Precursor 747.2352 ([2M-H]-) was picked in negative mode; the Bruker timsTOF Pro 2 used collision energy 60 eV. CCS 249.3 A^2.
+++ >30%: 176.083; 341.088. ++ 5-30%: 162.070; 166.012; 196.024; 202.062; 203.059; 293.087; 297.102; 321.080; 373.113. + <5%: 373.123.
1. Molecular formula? C15H17F3N4O4
2. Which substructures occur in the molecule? ester, amide, methoxy, pyrazole, pyrimidine, trifluoromethyl
3. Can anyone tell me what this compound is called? methyl 2-(2-{5,7-dimethyl-2-oxo-1H,2H-pyrazolo[1,5-a]pyrimidin-6-yl}acetamido)-4,4,4-trifluorobutanoate
4. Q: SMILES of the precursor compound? COC(=O)C(CC(F)(F)F)NC(=O)Cc1c(C)nc2cc(=O)[nH]n2c1C
